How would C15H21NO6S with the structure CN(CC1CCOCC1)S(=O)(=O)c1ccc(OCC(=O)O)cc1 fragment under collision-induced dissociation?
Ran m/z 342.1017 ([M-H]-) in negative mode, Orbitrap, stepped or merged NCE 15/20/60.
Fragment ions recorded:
data = [(79.957,4,"O3S-"),(92.026,10,"C6H4O-"),(108.021,60),(155.988,23,"C6H4O3S-"),(284.096,100,"C13H18NO4S-"),(342.102,14,"C15H20NO6S-")]
